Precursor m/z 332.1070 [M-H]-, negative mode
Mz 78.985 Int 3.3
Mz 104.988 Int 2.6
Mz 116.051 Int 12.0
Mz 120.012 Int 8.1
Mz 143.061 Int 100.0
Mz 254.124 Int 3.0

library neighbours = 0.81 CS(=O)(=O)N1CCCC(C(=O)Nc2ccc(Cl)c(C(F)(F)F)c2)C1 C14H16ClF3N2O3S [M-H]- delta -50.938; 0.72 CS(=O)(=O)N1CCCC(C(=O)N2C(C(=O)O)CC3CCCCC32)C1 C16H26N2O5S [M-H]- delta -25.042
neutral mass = 333.1147
formula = C16H19N3O3S
fragments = 143.061 C9H7N2-; 120.012 C3H6NO2S-; 78.985 CH3O2S-
smiles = O=S(C)(=O)N1CCCC(C(=O)Nc2cnc3ccccc3c2)C1
name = 1-methanesulfonyl-N-(quinolin-3-yl)piperidine-3-carboxamide
instrument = Bruker timsTOF Pro 2
collision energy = 60 eV
ccs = 189.0
